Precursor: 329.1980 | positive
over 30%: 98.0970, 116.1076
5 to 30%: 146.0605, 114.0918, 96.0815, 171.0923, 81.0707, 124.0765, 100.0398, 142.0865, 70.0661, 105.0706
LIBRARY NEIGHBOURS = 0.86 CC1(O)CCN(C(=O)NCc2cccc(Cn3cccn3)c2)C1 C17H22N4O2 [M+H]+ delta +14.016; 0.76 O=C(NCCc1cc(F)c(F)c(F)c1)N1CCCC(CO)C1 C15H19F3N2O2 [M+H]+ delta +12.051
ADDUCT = [M+H]+
CANDIDATE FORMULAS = C18H24N4O2 (+2.4 ppm), C15H28ClF3N2 (+4.3 ppm), C10H28N6O4S (+4.4 ppm), C13H24F4N4O (+6.4 ppm), C14H30ClFN2O3 (-6.6 ppm); 30 CHNOPSFCl formulas within 10 ppm
FORMULA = C18H24N4O2
PRECURSOR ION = C18H25N4O2+
SMILES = CC1CC(O)CCN1C(=O)NCc1cccc(Cn2cccn2)c1
INSTRUMENT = Bruker timsTOF Pro 2
COLLISION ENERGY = 40 eV
CCS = 177.7
